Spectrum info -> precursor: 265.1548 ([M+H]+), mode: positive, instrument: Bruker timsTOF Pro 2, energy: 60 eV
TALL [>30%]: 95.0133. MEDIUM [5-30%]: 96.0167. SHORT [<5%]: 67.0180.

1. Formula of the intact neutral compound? C14H20N2O3
2. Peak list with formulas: 95.0133 C5H3O2+
3. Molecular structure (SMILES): CN(C(=O)CNC(=O)c1ccoc1)C1CCCCC1
